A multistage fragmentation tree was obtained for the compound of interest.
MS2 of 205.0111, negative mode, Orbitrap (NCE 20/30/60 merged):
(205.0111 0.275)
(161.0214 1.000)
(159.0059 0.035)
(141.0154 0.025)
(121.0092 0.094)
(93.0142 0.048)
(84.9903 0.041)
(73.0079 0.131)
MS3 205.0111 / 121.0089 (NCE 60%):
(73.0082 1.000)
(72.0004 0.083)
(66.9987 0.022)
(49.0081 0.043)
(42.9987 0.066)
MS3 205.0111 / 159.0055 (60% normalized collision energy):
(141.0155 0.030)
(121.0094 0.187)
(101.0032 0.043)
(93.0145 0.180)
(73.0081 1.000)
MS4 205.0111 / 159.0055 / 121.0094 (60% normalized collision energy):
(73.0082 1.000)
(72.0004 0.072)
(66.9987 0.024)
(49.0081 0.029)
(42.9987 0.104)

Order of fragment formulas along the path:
C8H4F3O3-, minus CH2F2O2 gives C7H2FO-
C8H4F3O3-, minus CH2O2 gives C7H2F3O-, minus F2 gives C7H2FO-
Precursor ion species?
[M-H]-
Q: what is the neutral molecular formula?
C8H5F3O3
What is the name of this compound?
3-hydroxy-5-(trifluoromethyl)benzoic Acid
Deduced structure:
O=C(O)c1cc(O)cc(C(F)(F)F)c1
